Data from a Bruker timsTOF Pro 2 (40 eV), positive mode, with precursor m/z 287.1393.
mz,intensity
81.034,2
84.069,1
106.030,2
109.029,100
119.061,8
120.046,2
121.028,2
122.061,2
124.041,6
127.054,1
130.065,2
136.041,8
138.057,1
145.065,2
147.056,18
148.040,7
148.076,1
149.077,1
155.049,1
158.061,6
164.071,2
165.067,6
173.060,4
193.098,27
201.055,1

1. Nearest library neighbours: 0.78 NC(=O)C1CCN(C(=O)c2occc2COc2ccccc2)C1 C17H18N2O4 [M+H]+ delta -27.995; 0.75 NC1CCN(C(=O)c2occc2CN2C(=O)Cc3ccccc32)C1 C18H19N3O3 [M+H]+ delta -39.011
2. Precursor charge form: [M+H]+
3. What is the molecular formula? C16H18N2O3
4. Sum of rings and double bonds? 9
5. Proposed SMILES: NC1CCN(C(=O)c2occc2COc2ccccc2)C1
